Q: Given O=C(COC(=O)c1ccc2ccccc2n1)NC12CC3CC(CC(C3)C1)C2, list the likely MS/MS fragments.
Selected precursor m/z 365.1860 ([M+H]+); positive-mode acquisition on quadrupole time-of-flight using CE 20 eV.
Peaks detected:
(135.1172,100) "C10H15+"
(175.0760,20) "C11H11O2+"
(258.1490,11)
(365.1863,98) "C22H25N2O3+"
